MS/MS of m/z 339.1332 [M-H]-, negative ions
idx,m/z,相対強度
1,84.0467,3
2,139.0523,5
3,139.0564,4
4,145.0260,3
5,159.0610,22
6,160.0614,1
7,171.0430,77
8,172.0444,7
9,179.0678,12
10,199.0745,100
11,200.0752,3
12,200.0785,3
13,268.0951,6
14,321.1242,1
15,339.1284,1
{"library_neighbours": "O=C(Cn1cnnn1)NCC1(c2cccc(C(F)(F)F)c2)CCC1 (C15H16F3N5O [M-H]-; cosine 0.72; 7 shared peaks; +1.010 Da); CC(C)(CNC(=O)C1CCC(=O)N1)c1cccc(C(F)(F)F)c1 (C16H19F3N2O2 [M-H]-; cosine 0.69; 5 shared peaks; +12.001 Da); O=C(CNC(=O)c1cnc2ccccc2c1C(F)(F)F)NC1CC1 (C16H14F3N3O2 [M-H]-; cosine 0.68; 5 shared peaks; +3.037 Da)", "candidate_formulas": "C12H22F6N2S (-0.9 ppm), C17H19F3N2O2 (+1.8 ppm), C14H21ClN6O2 (-2.9 ppm), C15H30ClO2PS (+3.6 ppm); 60 CHNOPSFCl formulas within 10 ppm", "formula": "C17H19F3N2O2", "groups": "amide; benzene ring; trifluoromethyl", "smiles": "FC(F)(F)c1cccc(C2(CNC(=O)C3(C(N)=O)CC3)CCC2)c1", "instrument": "Bruker timsTOF Pro 2", "collision_energy": "40 eV", "ccs": "179.4"}
